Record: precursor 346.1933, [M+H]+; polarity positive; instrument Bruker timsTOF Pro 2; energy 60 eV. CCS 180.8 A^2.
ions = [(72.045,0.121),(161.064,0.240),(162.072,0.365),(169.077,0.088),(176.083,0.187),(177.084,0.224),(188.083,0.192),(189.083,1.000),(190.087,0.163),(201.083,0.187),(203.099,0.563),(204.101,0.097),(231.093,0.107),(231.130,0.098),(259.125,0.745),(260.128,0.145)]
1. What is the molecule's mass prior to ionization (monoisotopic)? 345.1853
2. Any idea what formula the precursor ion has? C19H25FN3O2+
3. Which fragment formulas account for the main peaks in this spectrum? 259.125 C15H16FN2O+, 203.099 C12H12FN2+, 201.083 C12H10FN2+, 189.083 C11H10FN2+, 177.084 C10H10FN2+, 162.072 C10H9FN+, 161.064 C10H8FN+, 72.045 C3H6NO+
4. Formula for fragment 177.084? C10H10FN2+
5. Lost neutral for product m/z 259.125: C4H9NO
6. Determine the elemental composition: C19H24FN3O2
7. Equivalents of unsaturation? 9
8. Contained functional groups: amide; alcohol; aniline nitrogen; benzene ring; pyridine; piperidine; aryl fluoride
9. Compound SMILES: Cc1cc(N2CCCC(O)(CC(=O)N(C)C)C2)c2cc(F)ccc2n1
